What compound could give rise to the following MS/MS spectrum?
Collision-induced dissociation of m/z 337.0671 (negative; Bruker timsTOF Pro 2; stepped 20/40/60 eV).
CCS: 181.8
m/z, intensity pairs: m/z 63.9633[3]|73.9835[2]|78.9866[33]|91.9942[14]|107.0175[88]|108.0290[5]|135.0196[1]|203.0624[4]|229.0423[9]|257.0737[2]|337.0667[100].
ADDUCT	[M-H]-
FORMULA	C15H15FN2O4S
SMILES	c1cc(NC(=O)C(C)S(C)(=O)=O)cnc1Oc1ccc(F)cc1
